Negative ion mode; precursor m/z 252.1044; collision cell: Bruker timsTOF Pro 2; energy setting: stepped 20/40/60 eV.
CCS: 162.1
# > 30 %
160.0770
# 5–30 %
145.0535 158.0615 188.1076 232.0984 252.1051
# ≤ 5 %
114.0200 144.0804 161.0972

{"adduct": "[M-H]-", "neutral_mass": "253.1114", "precursor_ion": "C13H15FNO3-", "fragments": "232.0984 C13H14NO3-; 188.1076 C12H14NO-; 160.0770 C10H10NO-; 158.0615 C10H8NO-; 145.0535 C9H7NO-", "neutral_losses": "FH (hydrogen fluoride) to 232.0984", "formula": "C13H16FNO3", "smiles": "CC(NC(=O)C(C)(C)c1ccccc1F)C(=O)O"}
